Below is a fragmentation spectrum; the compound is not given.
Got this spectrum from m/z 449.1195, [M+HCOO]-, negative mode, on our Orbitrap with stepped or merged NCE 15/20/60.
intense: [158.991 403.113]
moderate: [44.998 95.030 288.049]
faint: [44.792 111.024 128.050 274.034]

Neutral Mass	404.1206
Fragments	403.113 C20H20FN2O4S-; 288.049 C15H11FNO2S-
Neutral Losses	CH2O2 (formic acid from the adduct) to 403.113
Formula	C20H21FN2O4S
Rdbe	11
Groups	amide; methoxy; benzene ring; indole; aryl fluoride
Smiles	COCCCNC(=O)Cn1cc(S(=O)(=O)c2ccc(F)cc2)c2ccccc21
